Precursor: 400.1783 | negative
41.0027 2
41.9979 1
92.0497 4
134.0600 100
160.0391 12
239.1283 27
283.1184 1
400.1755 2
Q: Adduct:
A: [M-H]-
Q: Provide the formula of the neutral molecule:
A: C23H23N5O2
Q: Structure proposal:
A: CC(=O)c1cccc(NC(=O)Nc2cccc(-c3ccc(N4CCCC4)nn3)c2)c1
Q: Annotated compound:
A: 3-(3-ACETYLPHENYL)-1-{3-[6-(PYRROLIDIN-1-YL)PYRIDAZIN-3-YL]PHENYL}UREA
Q: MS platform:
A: Orbitrap ID-X
Q: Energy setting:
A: stepped or merged NCE 15/20/60
